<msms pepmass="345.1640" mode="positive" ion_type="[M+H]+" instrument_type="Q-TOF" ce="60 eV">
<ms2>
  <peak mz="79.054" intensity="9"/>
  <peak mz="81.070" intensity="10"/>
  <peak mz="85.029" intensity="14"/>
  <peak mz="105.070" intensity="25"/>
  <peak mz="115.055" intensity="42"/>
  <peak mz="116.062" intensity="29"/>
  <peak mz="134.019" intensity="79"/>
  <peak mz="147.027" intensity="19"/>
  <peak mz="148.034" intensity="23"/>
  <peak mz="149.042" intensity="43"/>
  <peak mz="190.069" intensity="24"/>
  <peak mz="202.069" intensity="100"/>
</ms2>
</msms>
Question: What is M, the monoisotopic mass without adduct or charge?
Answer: 344.1558
Question: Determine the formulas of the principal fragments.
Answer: 202.069 C12H12NS+; 190.069 C11H12NS+; 85.029 C4H5O2+
Question: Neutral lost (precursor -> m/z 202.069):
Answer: C7H13NO2
Question: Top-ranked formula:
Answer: C19H24N2O2S
Question: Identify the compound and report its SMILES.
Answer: c1cccc(-c2nc(CCNC(=O)CCC3CCCO3)sc2C)c1
